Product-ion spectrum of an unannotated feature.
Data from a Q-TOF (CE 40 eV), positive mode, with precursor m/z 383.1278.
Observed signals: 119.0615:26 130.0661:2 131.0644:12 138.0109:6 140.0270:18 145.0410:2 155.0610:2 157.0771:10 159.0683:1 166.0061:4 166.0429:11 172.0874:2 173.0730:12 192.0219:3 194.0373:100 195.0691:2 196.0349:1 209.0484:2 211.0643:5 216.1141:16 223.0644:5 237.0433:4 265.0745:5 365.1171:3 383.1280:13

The [M+H]+ assignment implies a neutral mass of 383.1278 - 1.0073 = 382.1205 Da.
Taking C20H19ClN4O2 from the 148 candidates at 10 ppm (+2.3 ppm error, RDBE 13).
Diagnostic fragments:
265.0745 C13H14ClN2O2+, loss of C7H6N2
237.0433 C11H10ClN2O2+, loss of C9H10N2
223.0644 C11H12ClN2O+, loss of C9H8N2O
211.0643 C10H12ClN2O+, loss of C10H8N2O
194.0373 C10H9ClNO+, loss of C10H11N3O
166.0429 C9H9ClN+, loss of C11H11N3O2
166.0061 C8H5ClNO+, loss of C12H15N3O
140.0270 C7H7ClN+, loss of C13H13N3O2
138.0109 C7H5ClN+, loss of C13H15N3O2
The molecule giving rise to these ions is O=C(CCn1cnc2ccccc21)NC1CCN(c2ccc(Cl)cc2)C1=O (C20H19ClN4O2).
